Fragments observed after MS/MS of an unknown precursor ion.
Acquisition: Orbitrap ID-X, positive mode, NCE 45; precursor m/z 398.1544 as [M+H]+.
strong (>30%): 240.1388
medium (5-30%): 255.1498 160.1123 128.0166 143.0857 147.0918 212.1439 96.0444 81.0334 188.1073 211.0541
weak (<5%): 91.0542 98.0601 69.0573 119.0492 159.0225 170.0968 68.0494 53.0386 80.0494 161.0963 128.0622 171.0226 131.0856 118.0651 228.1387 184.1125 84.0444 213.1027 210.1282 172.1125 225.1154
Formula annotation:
C21H23N3O3S
Deduced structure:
CC(C)c1oc(C2CCCN2S(=O)(=O)c2ccccn2)nc1-c1ccccc1
